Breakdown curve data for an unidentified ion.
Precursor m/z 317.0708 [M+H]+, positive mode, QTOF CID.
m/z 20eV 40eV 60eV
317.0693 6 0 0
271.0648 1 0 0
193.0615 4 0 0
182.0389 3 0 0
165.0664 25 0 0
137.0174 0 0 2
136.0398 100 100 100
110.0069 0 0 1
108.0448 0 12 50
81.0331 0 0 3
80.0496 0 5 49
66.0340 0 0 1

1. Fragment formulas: 165.0664 C8H9N2O2+, 136.0398 C7H6NO2+, 108.0448 C6H6NO+, 80.0496 C5H6N+
2. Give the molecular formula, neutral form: C14H12N4O3S
3. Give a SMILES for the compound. Cc1ccc(C(=O)NCc2nc(-c3ccsc3)no2)c(=O)[nH]1
